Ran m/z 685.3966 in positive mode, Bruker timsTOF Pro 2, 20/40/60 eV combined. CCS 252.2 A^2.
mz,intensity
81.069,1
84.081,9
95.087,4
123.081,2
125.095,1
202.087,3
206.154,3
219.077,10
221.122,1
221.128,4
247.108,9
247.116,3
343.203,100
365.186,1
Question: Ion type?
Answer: [2M+H]+
Question: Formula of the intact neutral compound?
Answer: C20H26N2O3
Question: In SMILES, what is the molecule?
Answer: O=C(O)c1cccc(NC2CCN(C(=O)C(C3CC3)C3CC3)CC2)c1
